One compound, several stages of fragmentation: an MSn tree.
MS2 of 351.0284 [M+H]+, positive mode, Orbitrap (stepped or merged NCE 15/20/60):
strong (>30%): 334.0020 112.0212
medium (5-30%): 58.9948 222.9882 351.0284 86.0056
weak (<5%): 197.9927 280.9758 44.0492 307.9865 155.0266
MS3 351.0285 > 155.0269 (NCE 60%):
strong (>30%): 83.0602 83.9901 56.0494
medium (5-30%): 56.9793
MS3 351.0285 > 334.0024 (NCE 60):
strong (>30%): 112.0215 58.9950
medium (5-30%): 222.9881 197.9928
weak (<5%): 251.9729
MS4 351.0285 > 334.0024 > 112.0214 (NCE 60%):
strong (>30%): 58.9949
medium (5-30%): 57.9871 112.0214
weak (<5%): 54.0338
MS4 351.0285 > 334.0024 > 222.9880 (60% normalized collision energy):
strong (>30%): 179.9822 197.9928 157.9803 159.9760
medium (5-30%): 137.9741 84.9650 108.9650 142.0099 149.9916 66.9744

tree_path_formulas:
C12H11ClF3N4OS+ -(C6H4ClF3N2)-> C6H7N2OS+
C12H11ClF3N4OS+ -(H3N)-> C12H8ClF3N3OS+ -(C7H2ClF3N2O)-> C5H6NS+
C12H11ClF3N4OS+ -(H3N)-> C12H8ClF3N3OS+ -(C5H5NS)-> C7H3ClF3N2O+
formula: C12H10ClF3N4OS
smiles: c1(NC(=O)c2cnc(C(C)N)s2)cc(C(F)(F)F)c(Cl)cn1
